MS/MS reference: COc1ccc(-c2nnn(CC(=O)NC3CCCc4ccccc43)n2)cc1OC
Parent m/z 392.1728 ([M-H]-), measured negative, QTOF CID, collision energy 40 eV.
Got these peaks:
s (30-100%): 102.035 [C7H4N-]. m (5-30%): 134.037,147.032 [C6H3N4O-],148.040,162.043,177.066,205.073. w (0-5%): 118.029,132.008,133.013,133.019,134.024,162.058.
